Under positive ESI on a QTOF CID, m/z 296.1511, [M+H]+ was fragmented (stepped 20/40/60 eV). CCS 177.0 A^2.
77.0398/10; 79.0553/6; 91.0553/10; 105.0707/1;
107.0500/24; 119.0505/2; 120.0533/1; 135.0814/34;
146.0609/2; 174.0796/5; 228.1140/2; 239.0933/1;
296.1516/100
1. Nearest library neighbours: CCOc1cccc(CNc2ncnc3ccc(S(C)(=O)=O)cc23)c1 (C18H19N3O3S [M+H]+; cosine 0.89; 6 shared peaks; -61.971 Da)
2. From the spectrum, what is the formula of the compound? C16H17N5O
3. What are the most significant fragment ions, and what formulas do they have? 135.0814 C9H11O+, 107.0500 C7H7O+, 77.0398 C6H5+
4. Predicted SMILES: CCOc1cccc(CNc2cncc(-n3cccn3)n2)c1
